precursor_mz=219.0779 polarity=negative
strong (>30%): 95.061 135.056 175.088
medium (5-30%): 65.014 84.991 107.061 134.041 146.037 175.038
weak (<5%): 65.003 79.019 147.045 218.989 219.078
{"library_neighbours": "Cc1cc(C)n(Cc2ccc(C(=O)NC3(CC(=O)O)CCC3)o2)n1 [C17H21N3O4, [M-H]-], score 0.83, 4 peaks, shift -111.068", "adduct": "[M-H]-", "neutral_mass": "220.0848", "candidate_formulas": "C11H12N2O3 (+1.7 ppm), C9H14F2N2S (+2.7 ppm), C8H13FN2O4 (-3.4 ppm)", "formula": "C11H12N2O3", "precursor_ion": "C11H11N2O3-", "smiles": "Cc1cc(C)n(Cc2ccc(C(=O)O)o2)n1", "instrument": "Orbitrap ID-X, MSn scans merged into one pseudo-MS2", "collision_energy": "NCE 15/20/40/60 merged"}
